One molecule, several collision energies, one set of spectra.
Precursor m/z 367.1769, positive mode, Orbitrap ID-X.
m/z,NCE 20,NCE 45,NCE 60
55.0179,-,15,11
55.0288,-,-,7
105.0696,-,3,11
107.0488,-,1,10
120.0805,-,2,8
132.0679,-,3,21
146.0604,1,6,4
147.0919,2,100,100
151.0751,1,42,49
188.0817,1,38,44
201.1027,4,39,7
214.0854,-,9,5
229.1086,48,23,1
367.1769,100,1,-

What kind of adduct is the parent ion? [M+H]+
Peak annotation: 229.1086 C12H13N4O+, 188.0817 C10H10N3O+, 151.0751 C9H11O2+, 105.0696 C8H9+
Give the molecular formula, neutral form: C20H22N4O3
Translate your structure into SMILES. c1(Cc2ccc(OC)c(OC)c2)n[nH]c(Nc2cc(C)cc(C)c2)nc1=O
